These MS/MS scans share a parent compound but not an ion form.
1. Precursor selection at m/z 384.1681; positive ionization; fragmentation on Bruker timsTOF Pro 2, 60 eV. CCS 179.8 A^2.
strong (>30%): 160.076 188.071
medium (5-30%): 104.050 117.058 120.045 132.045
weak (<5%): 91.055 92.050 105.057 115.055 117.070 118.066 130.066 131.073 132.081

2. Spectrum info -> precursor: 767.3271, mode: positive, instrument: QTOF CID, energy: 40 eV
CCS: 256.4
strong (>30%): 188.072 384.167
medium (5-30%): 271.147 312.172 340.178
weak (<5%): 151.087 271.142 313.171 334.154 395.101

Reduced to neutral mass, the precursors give 383.1608 from 384.1681 as [M+H]+; 383.1599 from 767.3271 as [2M+H]+.
formula	C19H21N5O4
fragments	from the [2M+H]+ precursor, 340.178 C18H22N5O2+; 188.072 C11H10NO2+
smiles	O=C(O)c1cn(C2CCCN(C(=O)c3ccc(N4CCCC4=O)cc3)C2)nn1
